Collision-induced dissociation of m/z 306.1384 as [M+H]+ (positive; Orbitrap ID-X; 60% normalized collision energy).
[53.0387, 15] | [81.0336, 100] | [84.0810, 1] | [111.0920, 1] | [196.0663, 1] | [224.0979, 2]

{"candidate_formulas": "C14H25ClNO2P (-0.1 ppm), C14H19N5OS (+0.3 ppm), C11H17F2N5O3 (+3.9 ppm); 14 CHNOPSFCl formulas within 5 ppm", "formula": "C14H19N5OS", "precursor_ion": "C14H20N5OS+", "class": "Aminotriazines", "smiles": "c1(CSCc2ccco2)nc(N)nc(N2CCCCC2)n1"}
